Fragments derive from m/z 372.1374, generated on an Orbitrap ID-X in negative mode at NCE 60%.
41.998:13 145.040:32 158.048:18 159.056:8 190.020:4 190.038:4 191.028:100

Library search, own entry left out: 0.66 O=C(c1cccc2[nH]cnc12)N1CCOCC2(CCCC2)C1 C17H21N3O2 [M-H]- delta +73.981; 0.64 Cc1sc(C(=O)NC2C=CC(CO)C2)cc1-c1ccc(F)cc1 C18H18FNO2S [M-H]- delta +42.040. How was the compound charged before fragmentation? [M-H]-. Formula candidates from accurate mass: C12H20FN9O2S (+0.6 ppm), C13H28ClN3O5S (+2.3 ppm), C19H23N3O3S (-3.6 ppm), C10H25FN7O3PS (-3.9 ppm), C16H33Cl2NS2 (+4.1 ppm); 42 CHNOPSFCl formulas within 5 ppm. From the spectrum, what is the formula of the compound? C19H23N3O3S. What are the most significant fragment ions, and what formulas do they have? 191.028 C9H7N2OS-, 158.048 C9H6N2O-, 145.040 C8H5N2O-. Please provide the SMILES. O=C(CCSCc1nc(=O)c2ccccc2[nH]1)N1C2CCC1CC(O)C2.
